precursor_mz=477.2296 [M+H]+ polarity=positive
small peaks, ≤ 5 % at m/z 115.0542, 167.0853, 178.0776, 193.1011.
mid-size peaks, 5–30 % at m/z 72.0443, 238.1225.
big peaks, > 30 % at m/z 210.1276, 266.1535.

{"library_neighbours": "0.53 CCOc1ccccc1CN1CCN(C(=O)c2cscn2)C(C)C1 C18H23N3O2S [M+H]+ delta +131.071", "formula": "C29H33ClN2O2", "smiles": "c1ccccc1C(CCN1CCC(O)(c2ccc(Cl)cc2)CC1)(C(=O)N(C)C)c1ccccc1", "name": "loperamide", "instrument": "Orbitrap ID-X", "collision_energy": "NCE 60%"}
